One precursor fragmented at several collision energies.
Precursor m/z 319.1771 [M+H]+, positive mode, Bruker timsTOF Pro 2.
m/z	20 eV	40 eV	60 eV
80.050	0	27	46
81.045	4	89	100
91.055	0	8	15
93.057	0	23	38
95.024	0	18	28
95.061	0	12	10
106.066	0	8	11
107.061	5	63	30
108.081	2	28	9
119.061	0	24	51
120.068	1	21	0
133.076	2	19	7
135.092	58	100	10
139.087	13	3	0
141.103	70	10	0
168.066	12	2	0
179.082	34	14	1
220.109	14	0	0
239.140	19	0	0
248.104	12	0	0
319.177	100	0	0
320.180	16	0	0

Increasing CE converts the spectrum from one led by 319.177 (C16H23N4O3+) to one led by 81.045 (C4H5N2+).
What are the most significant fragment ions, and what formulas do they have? 248.104 C12H14N3O3+; 239.140 C12H19N2O3+; 220.109 C11H14N3O2+; 179.082 C9H11N2O2+; 168.066 C8H10NO3+; 141.103 C7H13N2O+; 139.087 C7H11N2O+; 135.092 C8H11N2+. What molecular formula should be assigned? C16H22N4O3. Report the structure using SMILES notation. O=C1CN(C(=O)C2CCCOC2c2cn[nH]c2)CN1CC1CC1.
